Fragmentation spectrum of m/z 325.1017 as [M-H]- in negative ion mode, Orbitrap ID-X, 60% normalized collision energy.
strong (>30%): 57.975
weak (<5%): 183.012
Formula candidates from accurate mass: C12H17F3N2O5 (+0.1 ppm), C18H18N2O2S (+0.2 ppm), C14H21ClF2O4 (-2.0 ppm), C10H22N4O4S2 (+2.2 ppm), C12H21Cl2FN4O (+4.1 ppm); 33 CHNOPSFCl formulas within 5 ppm
What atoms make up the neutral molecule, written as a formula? C18H18N2O2S
Key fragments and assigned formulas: 57.975 CNS-
Top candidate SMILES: C1(=S)NC(C)=C(C(=O)OCC)C(c2ccc3ccccc3c2)N1
Name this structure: ethyl 6-methyl-4-(2-naphthyl)-2-thioxo-1,2,3,4-tetrahydro-5-pyrimidinecarboxylate
